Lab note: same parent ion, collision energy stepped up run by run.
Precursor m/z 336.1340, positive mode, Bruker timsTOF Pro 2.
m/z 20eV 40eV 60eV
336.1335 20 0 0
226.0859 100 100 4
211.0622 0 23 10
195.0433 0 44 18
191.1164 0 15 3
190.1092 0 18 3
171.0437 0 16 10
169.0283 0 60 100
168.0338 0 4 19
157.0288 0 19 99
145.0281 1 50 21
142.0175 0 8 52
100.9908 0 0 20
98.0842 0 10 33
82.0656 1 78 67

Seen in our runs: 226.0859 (C9H13ClN5+) tops the low-energy scan, 169.0283 (C6H6ClN4+) tops the high-energy scan.
So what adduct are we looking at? [M+H]+. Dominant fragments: 226.0859 C9H13ClN5+, 195.0433 C8H8ClN4+, 190.1092 C9H12N5+, 171.0437 C6H8ClN4+, 169.0283 C6H6ClN4+, 168.0338 C7H7ClN3+, 157.0288 C5H6ClN4+, 145.0281 C4H6ClN4+. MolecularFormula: C14H18ClN7O. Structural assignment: CN1CCN(c2ncnc(N)c2Cl)CC1c1nc(C2CC2)no1. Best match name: 5-chloro-6-[3-(3-cyclopropyl-1,2,4-oxadiazol-5-yl)-4-methylpiperazin-1-yl]pyrimidin-4-amine.
